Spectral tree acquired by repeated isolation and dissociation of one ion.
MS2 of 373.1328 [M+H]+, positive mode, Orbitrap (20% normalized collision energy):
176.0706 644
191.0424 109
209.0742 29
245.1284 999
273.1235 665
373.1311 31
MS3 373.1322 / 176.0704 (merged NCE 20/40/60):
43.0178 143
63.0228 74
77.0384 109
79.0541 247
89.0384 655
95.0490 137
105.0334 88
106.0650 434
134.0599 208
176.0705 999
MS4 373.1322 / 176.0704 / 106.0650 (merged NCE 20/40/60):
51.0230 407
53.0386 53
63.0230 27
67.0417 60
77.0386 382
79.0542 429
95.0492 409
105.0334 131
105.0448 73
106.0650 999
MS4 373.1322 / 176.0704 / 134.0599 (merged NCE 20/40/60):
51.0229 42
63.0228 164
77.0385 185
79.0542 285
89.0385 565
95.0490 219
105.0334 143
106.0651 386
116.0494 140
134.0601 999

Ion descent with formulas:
C18H21N4O3S+, minus C8H11N3OS gives C10H10NO2+, minus C3H2O2 gives C7H8N+
C18H21N4O3S+, minus C8H11N3OS gives C10H10NO2+, minus C2H2O gives C8H8NO+
- Predicted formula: C18H20N4O3S
- Write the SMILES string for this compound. CC(=O)NCc1ccc(C(=O)N2CCCC2C(=O)Nc2nccs2)cc1
